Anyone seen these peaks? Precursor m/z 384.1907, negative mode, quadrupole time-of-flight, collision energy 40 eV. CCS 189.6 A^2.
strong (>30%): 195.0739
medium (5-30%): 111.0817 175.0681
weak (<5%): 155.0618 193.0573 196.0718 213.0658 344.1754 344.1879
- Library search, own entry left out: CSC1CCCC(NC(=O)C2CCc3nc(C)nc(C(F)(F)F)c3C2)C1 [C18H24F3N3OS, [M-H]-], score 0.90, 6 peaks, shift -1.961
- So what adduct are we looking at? [M-H]-
- Exact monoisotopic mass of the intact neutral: 385.1977
- Candidate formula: C19H26F3N3O2
- Determine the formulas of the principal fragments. 195.0739 C10H9F2N2-, 175.0681 C10H8FN2-, 111.0817 C7H11O-
- DBE: 7
- Structure, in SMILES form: Cc1nc2c(c(C(F)(F)F)n1)CC(C(=O)NCC1(CO)CCCCC1)CC2
